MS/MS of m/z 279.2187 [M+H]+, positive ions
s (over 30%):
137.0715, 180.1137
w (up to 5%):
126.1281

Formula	C15H26N4O
Precursor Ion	C15H27N4O+
Fragments	180.1137 C9H14N3O+; 137.0715 C7H9N2O+
Smiles	C(=O)(NCCN1CCCCC1C)c1c(C)nn(C)c1C
Instrument	Bruker timsTOF Pro 2
Collision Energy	40 eV
Ccs	168.7
